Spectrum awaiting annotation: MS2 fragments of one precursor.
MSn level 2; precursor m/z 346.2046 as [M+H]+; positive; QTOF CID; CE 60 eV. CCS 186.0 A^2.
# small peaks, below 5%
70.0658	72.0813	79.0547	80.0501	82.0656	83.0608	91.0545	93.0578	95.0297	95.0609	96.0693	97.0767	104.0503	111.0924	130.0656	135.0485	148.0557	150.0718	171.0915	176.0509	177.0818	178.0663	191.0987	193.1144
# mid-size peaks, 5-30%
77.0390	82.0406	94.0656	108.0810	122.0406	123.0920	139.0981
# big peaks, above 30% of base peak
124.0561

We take [M+H]+, so the intact neutral weighs 346.2046 - 1.0073 = 345.1973 Da.
Accurate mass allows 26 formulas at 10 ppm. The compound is C18H24FN5O (+2.4 ppm, 9 rings plus double bonds).
Product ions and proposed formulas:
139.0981 C6H11N4+, loss of C12H14FNO
124.0561 C7H7FN+, loss of C11H18N4O
123.0920 C7H11N2+, loss of C11H14FN3O
122.0406 C7H5FN+, loss of C11H20N4O
95.0297 C6H4F+, loss of C12H21N5O
94.0656 C6H8N+, loss of C12H17FN4O
77.0390 C6H5+, loss of C12H20FN5O; phenyl
The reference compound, CN(Cc1cn(C(C)(C)C)nn1)C1CCN(c2ccccc2F)C1=O, has the formula C18H24FN5O.
